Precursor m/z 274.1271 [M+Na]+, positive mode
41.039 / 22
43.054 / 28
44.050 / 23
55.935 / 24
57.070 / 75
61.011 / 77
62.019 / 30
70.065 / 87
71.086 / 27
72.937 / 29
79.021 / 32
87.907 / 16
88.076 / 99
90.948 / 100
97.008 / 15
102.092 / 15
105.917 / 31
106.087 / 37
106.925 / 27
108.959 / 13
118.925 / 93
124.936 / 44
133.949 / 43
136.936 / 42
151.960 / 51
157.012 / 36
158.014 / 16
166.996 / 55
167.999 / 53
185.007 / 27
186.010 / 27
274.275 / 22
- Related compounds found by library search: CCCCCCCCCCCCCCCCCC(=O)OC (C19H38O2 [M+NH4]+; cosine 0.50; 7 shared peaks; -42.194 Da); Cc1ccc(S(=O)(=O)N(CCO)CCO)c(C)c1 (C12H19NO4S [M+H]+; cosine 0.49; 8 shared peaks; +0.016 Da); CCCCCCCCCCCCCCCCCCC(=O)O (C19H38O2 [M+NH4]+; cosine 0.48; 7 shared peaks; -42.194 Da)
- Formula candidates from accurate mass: C11H25NOS2 (+0.5 ppm), C11H17N5O2 (-1.4 ppm), C6H18ClN9 (+2.0 ppm), C10H21NO6 (+3.9 ppm)
- Top-ranked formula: C11H17N5O2
- Which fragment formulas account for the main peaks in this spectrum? 185.007 C6H2N4NaO2+, 157.012 C5H2N4NaO+, 70.065 C4H8N+, 57.070 C4H9+, 43.054 C3H7+
- Diagnostic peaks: 57.070 = butyl cation
- Molecular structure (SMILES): N(C(=O)CCC1CC1)c1ncn(CC(=O)NC)n1
- Instrument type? Orbitrap ID-X
- CE: 45% (normalized)
